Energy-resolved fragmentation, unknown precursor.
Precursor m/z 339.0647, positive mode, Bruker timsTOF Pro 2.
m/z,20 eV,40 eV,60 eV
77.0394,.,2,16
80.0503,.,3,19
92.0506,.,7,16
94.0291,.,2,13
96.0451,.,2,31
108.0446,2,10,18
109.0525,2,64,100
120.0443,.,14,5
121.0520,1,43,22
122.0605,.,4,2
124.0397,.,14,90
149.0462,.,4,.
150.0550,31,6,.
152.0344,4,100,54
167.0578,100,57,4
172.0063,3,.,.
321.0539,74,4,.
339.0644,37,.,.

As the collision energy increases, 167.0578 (C8H9NO3+) gives way to 109.0525 (C6H7NO+) as the dominant ion.
- Adduct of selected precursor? [M+H]+
- Neutral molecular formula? C14H14N2O6S
- Can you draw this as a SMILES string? N(c1cc(C(=O)O)ccc1OC)S(=O)(=O)c1ccc(OC)nc1
- What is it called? 4-methoxy-3-(6-methoxypyridine-3-sulfonamido)benzoic acid
